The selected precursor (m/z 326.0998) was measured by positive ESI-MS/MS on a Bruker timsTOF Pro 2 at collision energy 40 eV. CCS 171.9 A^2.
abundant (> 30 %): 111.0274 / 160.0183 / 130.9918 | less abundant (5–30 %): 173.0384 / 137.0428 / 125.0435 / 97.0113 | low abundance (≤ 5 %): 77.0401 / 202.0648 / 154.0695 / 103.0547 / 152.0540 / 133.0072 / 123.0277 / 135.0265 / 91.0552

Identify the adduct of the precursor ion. [M+H]+. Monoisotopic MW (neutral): 325.0919. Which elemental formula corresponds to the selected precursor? C14H20N3O2S2+. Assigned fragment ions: 137.0428 C8H9S+; 130.9918 C3H3N2O2S+; 125.0435 C7H9S+; 111.0274 C6H7S+; 97.0113 C5H5S+. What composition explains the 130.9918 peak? C3H3N2O2S+. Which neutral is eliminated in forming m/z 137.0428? C6H11N3O2S. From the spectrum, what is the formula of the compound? C14H19N3O2S2. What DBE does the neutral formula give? 7. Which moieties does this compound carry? sulfonamide; thiophene; pyrazole. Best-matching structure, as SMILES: CC1c2ccsc2CCN1S(=O)(=O)c1cnn(C(C)C)c1.
